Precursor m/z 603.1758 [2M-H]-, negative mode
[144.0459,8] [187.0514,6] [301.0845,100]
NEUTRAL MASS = 302.0903
FORMULA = C15H14N2O5
PRECURSOR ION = C30H27N4O10-
FRAGMENTS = 301.0845 C15H13N2O5-; 187.0514 C10H7N2O2-; 144.0459 C9H6NO-
SMILES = O=C(NC1CCOC1C(=O)O)c1cc(O)nc2ccccc12
INSTRUMENT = Bruker timsTOF Pro 2
COLLISION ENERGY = 20/40/60 eV combined
CCS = 219.2
